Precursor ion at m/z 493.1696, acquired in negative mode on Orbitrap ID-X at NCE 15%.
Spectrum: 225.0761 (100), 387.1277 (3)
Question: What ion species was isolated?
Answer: [M-H]-
Question: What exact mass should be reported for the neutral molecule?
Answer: 494.1788
Question: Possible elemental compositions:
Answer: C14H32Cl2N8O7 (-0.5 ppm), C18H34ClF2N2O7P (+1.7 ppm), C24H30O11 (-3.9 ppm), C11H28F5N8O6P (-4.2 ppm), C20H27ClN8O5 (-4.9 ppm); 182 CHNOPSFCl formulas within 5 ppm
Question: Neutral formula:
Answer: C24H30O11
Question: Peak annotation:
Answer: 225.0761 C11H13O5-
Question: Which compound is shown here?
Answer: challenge-204
Question: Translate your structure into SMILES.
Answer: C(C)(O)C(O)(Cc1ccc(O)cc1)C(=O)OCc1ccc(OC2OC(CO)C(O)C(O)C2O)cc1
